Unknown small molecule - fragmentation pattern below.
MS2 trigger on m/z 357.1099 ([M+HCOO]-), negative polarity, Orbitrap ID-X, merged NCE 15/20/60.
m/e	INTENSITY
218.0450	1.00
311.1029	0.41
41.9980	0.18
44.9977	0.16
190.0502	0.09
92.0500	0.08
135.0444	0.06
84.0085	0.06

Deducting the [M+HCOO]- adduct from the precursor gives 357.1099 - 44.9982 = 312.1117 Da.
Note: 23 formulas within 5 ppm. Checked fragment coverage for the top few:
C10H16N8O2S 0.0 ppm, 100%
C14H17FN2O5 -1.5 ppm, 100%
C8H18FN6O4P +1.9 ppm, 100%
C17H16N2O4 +2.2 ppm, 100%
C12H17ClN6O2 +5.0 ppm, 100%
Result: C17H16N2O4 (+2.2 ppm, RDBE 11). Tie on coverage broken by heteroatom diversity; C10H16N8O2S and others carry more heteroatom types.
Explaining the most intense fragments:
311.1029 C17H15N2O4-, loss of formic acid from the adduct (CH2O2)
218.0450 C11H8NO4-, loss of C7H9NO2
190.0502 C10H8NO3-, loss of C8H9NO3
135.0444 C8H7O2-, loss of C10H10N2O4
92.0500 C6H6N-, loss of C12H11NO6
84.0085 C3H2NO2-, loss of C15H15NO4
41.9980 CNO-, loss of C17H17NO5; cyanate
ID: O=C(NCC(O)c1ccc(-c2ccco2)o1)Nc1ccccc1  FORMULA: C17H16N2O4
